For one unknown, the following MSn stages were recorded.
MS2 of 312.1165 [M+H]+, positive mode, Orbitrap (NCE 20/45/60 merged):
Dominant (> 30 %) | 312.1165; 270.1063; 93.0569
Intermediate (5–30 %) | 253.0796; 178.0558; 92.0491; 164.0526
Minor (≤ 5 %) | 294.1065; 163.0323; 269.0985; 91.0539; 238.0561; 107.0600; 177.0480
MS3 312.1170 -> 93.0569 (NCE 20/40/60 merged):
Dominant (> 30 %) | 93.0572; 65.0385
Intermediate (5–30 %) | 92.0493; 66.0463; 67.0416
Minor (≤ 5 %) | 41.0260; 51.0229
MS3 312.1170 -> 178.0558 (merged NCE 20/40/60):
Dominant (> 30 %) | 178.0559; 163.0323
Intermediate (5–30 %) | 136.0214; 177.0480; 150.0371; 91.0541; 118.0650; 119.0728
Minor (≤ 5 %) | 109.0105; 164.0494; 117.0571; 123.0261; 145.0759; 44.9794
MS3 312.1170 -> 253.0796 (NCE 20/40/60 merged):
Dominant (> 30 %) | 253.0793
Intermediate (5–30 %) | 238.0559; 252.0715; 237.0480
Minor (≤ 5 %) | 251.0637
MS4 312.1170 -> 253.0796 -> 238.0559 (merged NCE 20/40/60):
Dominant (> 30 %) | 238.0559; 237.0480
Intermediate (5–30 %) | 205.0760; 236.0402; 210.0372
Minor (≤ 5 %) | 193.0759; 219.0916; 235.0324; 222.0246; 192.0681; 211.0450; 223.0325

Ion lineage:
C17H18N3OS+ -(C11H11N2OS)-> C6H7N+
C17H18N3OS+ -(C8H8NO)-> C9H10N2S+
C17H18N3OS+ -(C2H5NO)-> C15H13N2S+ -(CH3)-> C14H10N2S+
Formula: C17H17N3OS
Smiles: c12cc(C)c(C)cc1sc(N(Cc1cccnc1)C(C)=O)n2
